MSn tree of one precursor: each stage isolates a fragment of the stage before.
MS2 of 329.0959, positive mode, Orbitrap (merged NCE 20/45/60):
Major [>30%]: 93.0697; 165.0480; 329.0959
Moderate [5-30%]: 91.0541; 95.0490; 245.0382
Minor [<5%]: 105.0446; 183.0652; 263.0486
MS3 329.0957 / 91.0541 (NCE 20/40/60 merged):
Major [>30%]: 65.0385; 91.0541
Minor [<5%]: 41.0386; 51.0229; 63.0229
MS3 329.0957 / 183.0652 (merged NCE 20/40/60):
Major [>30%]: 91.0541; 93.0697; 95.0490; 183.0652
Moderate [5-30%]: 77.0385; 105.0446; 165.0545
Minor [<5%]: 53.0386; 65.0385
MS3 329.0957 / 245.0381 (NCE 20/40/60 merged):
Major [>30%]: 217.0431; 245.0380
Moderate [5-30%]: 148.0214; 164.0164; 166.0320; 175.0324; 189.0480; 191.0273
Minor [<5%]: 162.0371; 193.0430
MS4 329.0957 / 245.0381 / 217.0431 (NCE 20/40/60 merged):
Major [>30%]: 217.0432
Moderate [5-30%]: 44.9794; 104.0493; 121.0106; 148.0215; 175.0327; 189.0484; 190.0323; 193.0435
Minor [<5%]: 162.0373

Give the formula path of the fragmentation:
C17H17N2O3S+, minus C10H10N2O3S gives C7H7+
C17H17N2O3S+, minus C5H8O gives C12H9N2O2S+, minus CO gives C11H9N2OS+
adduct	[M+H]+
formula	C17H16N2O3S
smiles	Cc1ccc2nc(NC(=O)C3C4CC5OC(=O)C3C5C4)sc2c1
